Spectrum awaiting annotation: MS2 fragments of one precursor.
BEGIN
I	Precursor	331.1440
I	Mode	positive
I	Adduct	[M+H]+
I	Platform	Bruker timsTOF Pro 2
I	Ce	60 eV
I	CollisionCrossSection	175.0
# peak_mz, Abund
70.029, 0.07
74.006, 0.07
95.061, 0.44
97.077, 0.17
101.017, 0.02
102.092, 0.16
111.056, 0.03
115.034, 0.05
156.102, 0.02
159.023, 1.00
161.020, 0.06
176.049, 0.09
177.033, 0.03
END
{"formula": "C13H22N4O4S", "smiles": "Cc1nc(S(=O)(=O)NCCC(=O)N2CCOCC2C)cn1C"}
